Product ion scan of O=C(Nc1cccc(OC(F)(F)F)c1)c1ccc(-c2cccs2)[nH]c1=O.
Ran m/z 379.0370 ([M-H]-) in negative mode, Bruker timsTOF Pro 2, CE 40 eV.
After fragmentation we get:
abundant (over 30%): 379.037 [C17H10F3N2O3S-]	176.018 [C9H6NOS-]	84.991 [CF3O-]
less abundant (5 to 30%): 176.033 [C7H5F3NO-]
